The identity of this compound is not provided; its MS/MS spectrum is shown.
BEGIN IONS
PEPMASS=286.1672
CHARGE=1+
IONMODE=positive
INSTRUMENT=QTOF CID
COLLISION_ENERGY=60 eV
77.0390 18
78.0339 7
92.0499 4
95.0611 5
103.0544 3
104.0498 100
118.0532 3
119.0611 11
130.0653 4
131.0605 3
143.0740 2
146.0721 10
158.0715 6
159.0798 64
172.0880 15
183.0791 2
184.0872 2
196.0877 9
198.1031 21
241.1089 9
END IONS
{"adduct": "[M+H]+", "neutral_mass": "285.1590", "precursor_ion": "C15H20N5O+", "fragments": "198.1031 C12H12N3+; 172.0880 C10H10N3+; 77.0390 C6H5+", "diagnostic_ions": "77.0390 = phenyl", "formula": "C15H19N5O", "rdbe": "9", "groups": "urea; benzene ring", "smiles": "CCNC(=O)NC1CCc2nnc(-c3ccccc3)n2C1", "name": "3-ethyl-1-{3-phenyl-5H,6H,7H,8H-[1,2,4]triazolo[4,3-a]pyridin-6-yl}urea"}
